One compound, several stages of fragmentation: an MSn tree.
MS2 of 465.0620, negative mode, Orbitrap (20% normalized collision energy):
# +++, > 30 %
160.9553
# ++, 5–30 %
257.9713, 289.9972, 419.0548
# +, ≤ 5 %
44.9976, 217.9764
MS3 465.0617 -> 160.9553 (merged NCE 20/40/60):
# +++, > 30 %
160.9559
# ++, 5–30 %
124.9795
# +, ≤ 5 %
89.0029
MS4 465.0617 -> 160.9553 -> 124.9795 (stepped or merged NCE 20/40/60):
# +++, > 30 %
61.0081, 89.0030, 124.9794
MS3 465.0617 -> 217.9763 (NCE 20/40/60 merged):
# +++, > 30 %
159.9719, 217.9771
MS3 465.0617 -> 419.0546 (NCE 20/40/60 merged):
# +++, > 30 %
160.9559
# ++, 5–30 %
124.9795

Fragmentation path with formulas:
C21H19Cl2N2O6- -(CH2O2)-> C20H17Cl2N2O4-
1. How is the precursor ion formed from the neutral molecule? [M+HCOO]-
2. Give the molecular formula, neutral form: C20H18Cl2N2O4
3. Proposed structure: c1[nH]c2ccccc2c1CC(NC(=O)COc1ccc(Cl)cc1Cl)C(=O)OC
